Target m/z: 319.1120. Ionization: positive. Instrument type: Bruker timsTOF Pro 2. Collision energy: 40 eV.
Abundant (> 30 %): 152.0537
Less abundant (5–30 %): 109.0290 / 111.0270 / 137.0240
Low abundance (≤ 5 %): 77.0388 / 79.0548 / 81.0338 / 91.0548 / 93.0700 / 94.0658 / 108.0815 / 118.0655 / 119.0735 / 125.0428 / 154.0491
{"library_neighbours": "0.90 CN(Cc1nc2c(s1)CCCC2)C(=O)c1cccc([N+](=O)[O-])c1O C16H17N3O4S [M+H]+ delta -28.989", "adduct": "[M+H]+", "neutral_mass": "318.1038", "candidate_formulas": "C16H18N2O3S (+2.9 ppm), C9H21ClFN4O3P (+7.4 ppm), C11H16F2N6OS (-8.5 ppm), C16H15FN2O4 (+9.9 ppm); 66 CHNOPSFCl formulas within 10 ppm", "formula": "C16H18N2O3S", "fragments": "152.0537 C8H10NS+; 137.0240 C7H5O3+; 109.0290 C6H5O2+", "smiles": "CN(Cc1nc2c(s1)CCCC2)C(=O)c1cc(O)cc(O)c1"}
